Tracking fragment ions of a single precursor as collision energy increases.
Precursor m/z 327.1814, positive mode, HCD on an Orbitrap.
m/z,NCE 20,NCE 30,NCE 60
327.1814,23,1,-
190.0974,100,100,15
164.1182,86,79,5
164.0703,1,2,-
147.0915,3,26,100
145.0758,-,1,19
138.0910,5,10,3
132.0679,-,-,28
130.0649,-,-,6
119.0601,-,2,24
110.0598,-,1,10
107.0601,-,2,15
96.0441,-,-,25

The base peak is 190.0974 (C10H12N3O+) when the collision energy is low and 147.0915 (C9H11N2+) when it is high.
Adduct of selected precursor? [M+H]+
Best-fit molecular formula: C18H22N4O2
Best-matching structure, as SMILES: C1(NC(=O)Nc2cccc(OCC)c2)CCN(c2ccccn2)C1
